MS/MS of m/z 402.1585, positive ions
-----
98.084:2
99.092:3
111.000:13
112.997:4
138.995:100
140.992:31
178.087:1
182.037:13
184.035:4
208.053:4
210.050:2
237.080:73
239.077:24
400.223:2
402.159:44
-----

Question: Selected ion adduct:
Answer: [M+H]+
Question: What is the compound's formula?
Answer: C21H24ClN3O3
Question: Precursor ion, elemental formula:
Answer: C21H25ClN3O3+
Question: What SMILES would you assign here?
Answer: COc1ccccc1NC(=O)CCN1CCN(C(=O)c2ccc(Cl)cc2)CC1
Question: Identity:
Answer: 3-[4-(4-chlorobenzoyl)piperazin-1-yl]-N-(2-methoxyphenyl)propanamide
Question: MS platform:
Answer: Bruker timsTOF Pro 2
Question: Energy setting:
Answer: 20/40/60 eV combined
Question: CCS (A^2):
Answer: 209.9
